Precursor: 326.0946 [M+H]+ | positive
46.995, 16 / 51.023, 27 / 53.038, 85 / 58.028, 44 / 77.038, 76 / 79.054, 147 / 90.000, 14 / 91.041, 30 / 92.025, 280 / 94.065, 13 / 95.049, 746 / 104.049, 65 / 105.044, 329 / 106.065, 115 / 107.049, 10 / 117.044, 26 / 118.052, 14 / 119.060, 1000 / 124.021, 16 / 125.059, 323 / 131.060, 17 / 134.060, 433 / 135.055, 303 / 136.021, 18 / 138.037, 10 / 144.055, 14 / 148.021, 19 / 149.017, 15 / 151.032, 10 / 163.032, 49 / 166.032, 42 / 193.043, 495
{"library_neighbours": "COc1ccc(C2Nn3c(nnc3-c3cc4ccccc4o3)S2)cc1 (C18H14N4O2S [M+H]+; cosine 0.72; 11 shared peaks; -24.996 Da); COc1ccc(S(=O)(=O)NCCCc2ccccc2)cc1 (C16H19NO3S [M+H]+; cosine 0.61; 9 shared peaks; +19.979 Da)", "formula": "C17H15N3O2S", "fragments": "193.043 C9H9N2OS+, 119.060 C7H7N2+, 95.049 C6H7O+", "diagnostic_ions": "77.038 = phenyl", "name": "4-methoxybenzaldehyde (4-oxo-3-phenyl-1,3-thiazolidin-2-ylidene)hydrazone", "smiles": "c1cc(OC)ccc1C=NN=C1SCC(=O)N1c1ccccc1", "instrument": "Orbitrap ID-X", "collision_energy": "60% (normalized)"}
